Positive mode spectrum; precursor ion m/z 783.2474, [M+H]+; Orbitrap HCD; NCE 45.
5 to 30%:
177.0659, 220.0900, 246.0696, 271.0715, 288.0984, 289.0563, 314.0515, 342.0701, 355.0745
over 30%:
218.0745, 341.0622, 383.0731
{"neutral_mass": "782.2402", "fragments": "383.0731 C19H16ClN4OS+, 341.0622 C17H14ClN4S+, 314.0515 C16H13ClN3S+, 289.0563 C15H14ClN2S+, 288.0984 C14H14N3O4+, 271.0715 C14H11N2O4+, 246.0696 C12H12N3OS+, 218.0745 C11H12N3S+", "formula": "C39H39ClN8O6S", "name": "PROTAC BET Degrader-10", "smiles": "Cc1sc2c(c1C)C(c1ccc(Cl)cc1)=NC(CC(=O)NCCCCCC(=O)NCc1cccc3c1C(=O)N(C1CCC(=O)NC1=O)C3=O)c1nnc(C)n1-2"}
